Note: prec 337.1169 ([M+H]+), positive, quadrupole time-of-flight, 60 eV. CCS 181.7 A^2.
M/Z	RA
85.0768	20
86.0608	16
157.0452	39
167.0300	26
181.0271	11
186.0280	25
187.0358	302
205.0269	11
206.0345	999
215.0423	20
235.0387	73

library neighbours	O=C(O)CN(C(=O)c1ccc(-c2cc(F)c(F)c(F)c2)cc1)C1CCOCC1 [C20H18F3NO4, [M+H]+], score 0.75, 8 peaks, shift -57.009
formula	C17H15F3N2O2
groups	amide; benzene ring; aryl fluoride
smiles	CC(=O)NCCNC(=O)c1ccc(-c2cc(F)c(F)c(F)c2)cc1
